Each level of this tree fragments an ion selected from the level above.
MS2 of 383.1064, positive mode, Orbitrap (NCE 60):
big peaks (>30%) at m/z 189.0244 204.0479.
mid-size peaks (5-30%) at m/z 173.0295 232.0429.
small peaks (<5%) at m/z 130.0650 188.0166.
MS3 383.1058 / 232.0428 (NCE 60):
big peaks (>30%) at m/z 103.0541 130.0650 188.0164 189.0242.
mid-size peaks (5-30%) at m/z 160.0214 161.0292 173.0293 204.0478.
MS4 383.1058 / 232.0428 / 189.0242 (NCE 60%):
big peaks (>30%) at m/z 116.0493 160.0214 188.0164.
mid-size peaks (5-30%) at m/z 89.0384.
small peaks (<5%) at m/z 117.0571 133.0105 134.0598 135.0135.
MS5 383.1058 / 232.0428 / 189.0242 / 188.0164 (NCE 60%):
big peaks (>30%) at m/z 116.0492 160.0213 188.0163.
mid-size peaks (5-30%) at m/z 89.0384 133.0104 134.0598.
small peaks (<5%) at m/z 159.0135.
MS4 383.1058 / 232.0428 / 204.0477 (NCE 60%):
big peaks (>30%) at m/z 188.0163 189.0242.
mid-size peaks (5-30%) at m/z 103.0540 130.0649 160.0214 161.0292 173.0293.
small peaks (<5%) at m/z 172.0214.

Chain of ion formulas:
C20H19N2O4S+, minus C8H9NO2 gives C12H10NO2S+, minus C2H3O gives C10H7NOS+, minus H gives C10H6NOS+
C20H19N2O4S+, minus C8H9NO2 gives C12H10NO2S+, minus CO gives C11H10NOS+
{"adduct": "[M+H]+", "formula": "C20H18N2O4S", "smiles": "C(Sc1nccc2c(OC)cccc12)C(=O)Nc1ccc2c(c1)OCCO2"}
